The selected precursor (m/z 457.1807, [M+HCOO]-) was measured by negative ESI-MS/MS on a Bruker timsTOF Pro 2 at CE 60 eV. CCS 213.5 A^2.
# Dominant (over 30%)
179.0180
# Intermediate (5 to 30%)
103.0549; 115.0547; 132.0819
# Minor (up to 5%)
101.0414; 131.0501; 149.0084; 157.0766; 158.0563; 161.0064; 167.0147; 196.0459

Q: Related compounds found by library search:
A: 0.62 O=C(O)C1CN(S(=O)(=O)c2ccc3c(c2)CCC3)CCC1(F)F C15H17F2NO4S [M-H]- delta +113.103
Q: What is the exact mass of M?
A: 412.1821
Q: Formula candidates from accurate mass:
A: C23H28N2O3S (+1.1 ppm), C19H24N8OS (+7.6 ppm), C16H29FN2O9 (-7.8 ppm); 124 CHNOPSFCl formulas within 10 ppm
Q: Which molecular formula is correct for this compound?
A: C23H28N2O3S
Q: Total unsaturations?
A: 11
Q: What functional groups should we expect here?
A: sulfone; urea; benzene ring
Q: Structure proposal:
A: N(CC1CS(=O)(=O)c2ccccc21)C(=O)NC1CCCC(c2ccccc2)CC1
